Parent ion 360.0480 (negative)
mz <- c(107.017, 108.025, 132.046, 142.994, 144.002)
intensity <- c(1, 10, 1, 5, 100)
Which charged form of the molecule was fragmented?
[M-H]-
Chemical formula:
C15H17ClFNO4S
What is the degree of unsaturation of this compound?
7
SMILES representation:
CCOC(=O)C1=CCCCC1S(=O)(=O)Nc1ccc(F)cc1Cl
Name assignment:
ethyl 6-(N-(2-chloro-4-fluorophenyl)sulfamoyl)cyclohex-1-enecarboxylate
Which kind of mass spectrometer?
Orbitrap ID-X
CE:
60% (normalized)
